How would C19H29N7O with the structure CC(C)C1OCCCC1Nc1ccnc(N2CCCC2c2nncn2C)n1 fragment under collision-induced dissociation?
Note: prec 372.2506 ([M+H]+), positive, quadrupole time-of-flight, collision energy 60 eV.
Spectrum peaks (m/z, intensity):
# above 30% of base peak
163.0985
# 5-30%
127.1124 146.0713 148.0767 161.0829 165.1140 271.1925 289.2031
# below 5%
71.0493 94.0403 162.0893 203.1316 215.1287 233.1396
